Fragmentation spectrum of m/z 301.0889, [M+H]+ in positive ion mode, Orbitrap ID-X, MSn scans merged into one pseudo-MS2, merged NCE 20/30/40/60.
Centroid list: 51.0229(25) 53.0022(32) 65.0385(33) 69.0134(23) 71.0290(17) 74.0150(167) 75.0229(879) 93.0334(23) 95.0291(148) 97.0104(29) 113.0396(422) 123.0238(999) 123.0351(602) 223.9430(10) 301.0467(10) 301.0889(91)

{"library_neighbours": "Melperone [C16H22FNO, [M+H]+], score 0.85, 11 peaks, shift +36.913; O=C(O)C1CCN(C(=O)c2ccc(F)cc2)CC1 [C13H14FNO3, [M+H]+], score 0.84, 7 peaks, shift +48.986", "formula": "C15H10F2N4O", "precursor_ion": "C15H11F2N4O+", "smiles": "Nc1nc(-c2ccc(F)cc2)nn1C(=O)c1ccc(F)cc1", "name": "1-(4-fluorobenzoyl)-3-(4-fluorophenyl)-1H-1,2,4-triazol-5-amine"}
